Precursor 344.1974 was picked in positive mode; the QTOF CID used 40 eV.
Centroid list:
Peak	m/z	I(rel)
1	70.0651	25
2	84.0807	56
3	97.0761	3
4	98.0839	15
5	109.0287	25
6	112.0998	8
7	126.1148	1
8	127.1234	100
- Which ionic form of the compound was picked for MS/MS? [M+H]+
- What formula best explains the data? C19H25N3O3
- Best-matching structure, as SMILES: Cc1occc1C(=O)Nc1ccccc1OCCN1CCN(C)CC1
